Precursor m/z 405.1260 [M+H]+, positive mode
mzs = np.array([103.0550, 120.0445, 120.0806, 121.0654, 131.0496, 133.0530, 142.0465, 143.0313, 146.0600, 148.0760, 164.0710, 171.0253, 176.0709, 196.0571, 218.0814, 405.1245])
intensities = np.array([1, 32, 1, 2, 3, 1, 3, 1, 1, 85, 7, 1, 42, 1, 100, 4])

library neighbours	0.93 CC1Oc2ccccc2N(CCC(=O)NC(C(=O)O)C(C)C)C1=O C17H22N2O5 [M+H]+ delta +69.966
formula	C20H18F2N2O5
fragments	218.0814 C12H12NO3+, 176.0709 C10H10NO2+, 164.0710 C9H10NO2+, 148.0760 C9H10NO+, 120.0445 C7H6NO+
rdbe	12
smiles	c1cccc2c1OC(C)C(=O)N2CCC(=O)NC(C(=O)O)c1ccc(F)cc1F
name	2-(2,4-difluorophenyl)-2-[3-(2-methyl-3-oxo-3,4-dihydro-2H-1,4-benzoxazin-4-yl)propanamido]acetic acid
instrument	Bruker timsTOF Pro 2
collision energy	stepped 20/40/60 eV
ccs	193.6
